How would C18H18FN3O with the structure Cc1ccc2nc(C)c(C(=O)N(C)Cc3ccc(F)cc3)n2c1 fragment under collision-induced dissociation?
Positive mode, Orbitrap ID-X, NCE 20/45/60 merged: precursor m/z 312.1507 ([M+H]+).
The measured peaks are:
+++, over 30%: 110.0599 / 145.0758 [C9H9N2+] / 312.1502 [C18H19FN3O+]
++, 5 to 30%: 55.0177 [C3H3O+] / 146.0837 [C9H10N2+] / 159.0916 / 173.0707 [C10H9N2O+]
